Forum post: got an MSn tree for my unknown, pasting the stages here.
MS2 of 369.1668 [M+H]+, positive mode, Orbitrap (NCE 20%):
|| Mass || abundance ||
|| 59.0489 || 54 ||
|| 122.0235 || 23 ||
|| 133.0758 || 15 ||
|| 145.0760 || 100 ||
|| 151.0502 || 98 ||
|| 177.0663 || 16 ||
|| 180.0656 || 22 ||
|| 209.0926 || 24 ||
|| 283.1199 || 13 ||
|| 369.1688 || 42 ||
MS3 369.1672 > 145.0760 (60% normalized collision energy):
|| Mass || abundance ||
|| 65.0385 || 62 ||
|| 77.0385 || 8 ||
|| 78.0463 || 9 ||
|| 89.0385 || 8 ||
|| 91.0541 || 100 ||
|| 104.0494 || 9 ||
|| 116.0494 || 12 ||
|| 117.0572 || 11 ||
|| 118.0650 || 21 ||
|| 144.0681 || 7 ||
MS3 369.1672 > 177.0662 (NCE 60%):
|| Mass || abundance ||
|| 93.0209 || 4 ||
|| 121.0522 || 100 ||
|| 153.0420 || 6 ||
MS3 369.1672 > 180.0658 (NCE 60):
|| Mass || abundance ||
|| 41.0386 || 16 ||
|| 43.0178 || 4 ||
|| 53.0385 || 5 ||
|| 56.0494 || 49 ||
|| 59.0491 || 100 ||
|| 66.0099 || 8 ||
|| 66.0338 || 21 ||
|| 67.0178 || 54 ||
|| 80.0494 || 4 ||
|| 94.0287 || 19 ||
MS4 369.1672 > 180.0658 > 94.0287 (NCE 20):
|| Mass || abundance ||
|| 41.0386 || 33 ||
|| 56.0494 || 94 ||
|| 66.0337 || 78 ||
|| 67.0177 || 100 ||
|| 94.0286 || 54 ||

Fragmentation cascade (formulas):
C18H21N6O3+ -(C9H12N4O3)-> C9H9N2+
C18H21N6O3+ -(C9H12N4O)-> C9H9N2O2+
C18H21N6O3+ -(C9H11N5)-> C9H10NO3+ -(C4H6O2)-> C5H4NO+
Formula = C18H20N6O3
Smiles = COCCOc1cc(C(=O)NCc2nnnn2-c2ccc(C)cc2)ccn1
